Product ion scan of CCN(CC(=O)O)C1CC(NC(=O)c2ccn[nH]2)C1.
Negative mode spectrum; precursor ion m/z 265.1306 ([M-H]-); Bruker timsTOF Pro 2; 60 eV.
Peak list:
• (67.0294 149)
• (102.0563 1000)
• (110.0346 36)
• (136.0487 134)
• (146.0346 74)
Collision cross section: 159.3
